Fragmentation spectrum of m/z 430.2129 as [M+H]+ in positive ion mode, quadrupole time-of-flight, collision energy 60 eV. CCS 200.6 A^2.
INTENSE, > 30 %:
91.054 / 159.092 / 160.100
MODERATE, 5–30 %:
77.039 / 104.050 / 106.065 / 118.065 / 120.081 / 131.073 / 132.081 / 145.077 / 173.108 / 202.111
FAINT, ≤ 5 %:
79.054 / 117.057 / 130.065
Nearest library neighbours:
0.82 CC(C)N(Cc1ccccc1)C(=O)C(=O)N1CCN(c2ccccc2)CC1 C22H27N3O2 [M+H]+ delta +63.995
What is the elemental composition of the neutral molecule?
C26H27N3O3
Can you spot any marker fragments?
91.054 = benzyl/tropylium
What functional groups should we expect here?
amide, aniline nitrogen, benzene ring, piperazine
SMILES:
O=C(NCc1ccccc1)c1cccc(OCC(=O)N2CCN(c3ccccc3)CC2)c1
Name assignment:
N-benzyl-3-[2-oxo-2-(4-phenylpiperazin-1-yl)ethoxy]benzamide
